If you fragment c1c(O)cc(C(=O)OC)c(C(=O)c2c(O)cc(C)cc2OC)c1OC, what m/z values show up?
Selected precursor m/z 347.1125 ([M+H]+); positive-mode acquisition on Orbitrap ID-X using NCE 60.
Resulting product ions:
strong [> 30 %]: 136.016 [C7H4O3+], 165.055 [C9H9O3+], 166.027 [C8H6O4+], 209.045 [C10H9O5+] | medium [5–30 %]: 121.029 [C7H5O2+], 122.036 [C7H6O2+], 138.031 [C7H6O3+], 150.031 [C8H6O3+], 151.039 [C8H7O3+], 179.034 [C9H7O4+], 181.050 [C9H9O4+], 184.037
